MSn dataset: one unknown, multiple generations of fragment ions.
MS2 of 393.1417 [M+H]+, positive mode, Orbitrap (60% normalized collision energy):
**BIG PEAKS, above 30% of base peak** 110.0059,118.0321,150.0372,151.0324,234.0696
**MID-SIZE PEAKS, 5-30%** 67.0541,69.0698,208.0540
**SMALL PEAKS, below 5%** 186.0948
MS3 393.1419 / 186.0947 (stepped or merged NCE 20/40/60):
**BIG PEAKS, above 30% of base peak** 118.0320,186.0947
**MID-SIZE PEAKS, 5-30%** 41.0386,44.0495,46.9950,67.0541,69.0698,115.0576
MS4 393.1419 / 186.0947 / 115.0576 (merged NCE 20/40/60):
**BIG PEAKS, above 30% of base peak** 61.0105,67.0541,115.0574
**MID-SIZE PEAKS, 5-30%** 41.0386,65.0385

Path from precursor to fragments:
C18H25N4O2S2+, minus C9H9N3OS gives C9H16NOS+, minus C3H5NO gives C6H11S+
What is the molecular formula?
C18H24N4O2S2
Suggested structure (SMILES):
C(=O)(CSC1CCCC1)NCCn1nc(-c2cccs2)n(C2CC2)c1=O
